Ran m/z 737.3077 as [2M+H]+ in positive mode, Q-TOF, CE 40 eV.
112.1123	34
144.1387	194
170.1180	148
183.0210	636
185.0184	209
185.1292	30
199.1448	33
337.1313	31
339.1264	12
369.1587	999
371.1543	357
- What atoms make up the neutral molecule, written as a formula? C18H25ClN2O4
- Give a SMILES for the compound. COC1CCN(C(=O)NCc2cc(Cl)c3c(c2)OCCO3)CC1(C)C
